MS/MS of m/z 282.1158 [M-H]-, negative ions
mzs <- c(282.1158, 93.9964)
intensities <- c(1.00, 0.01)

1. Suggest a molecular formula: C14H21NO3S
2. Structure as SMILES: CC(C)Cc1ccc(C(C)C(=O)NS(C)(=O)=O)cc1
3. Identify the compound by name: reparixin
4. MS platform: Orbitrap ID-X
5. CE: NCE 20
